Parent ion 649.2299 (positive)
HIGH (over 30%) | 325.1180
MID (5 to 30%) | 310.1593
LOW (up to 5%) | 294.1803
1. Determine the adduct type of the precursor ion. [2M+H]+
2. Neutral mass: 324.1110
3. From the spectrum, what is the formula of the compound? C18H16N2O4
4. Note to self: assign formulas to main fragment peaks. 325.1180 C18H17N2O4+
5. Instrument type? Bruker timsTOF Pro 2
6. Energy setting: 20 eV
7. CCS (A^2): 235.7
